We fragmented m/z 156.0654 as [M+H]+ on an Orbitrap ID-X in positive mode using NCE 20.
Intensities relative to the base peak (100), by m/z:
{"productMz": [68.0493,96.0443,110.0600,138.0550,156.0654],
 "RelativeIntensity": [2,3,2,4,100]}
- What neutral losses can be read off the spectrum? H2O (water) to 138.0550
- Which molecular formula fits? C7H9NO3
- SMILES: c1(CC)nc(C(=O)O)c(C)o1
